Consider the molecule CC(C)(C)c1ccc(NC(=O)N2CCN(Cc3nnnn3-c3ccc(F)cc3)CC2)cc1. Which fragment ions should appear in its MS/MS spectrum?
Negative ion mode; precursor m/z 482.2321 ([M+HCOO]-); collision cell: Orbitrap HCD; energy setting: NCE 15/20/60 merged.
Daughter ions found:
135.036 : 100
436.227 : 37 [C23H27FN7O-]
190.078 : 6
218.109 : 5
44.998 : 5
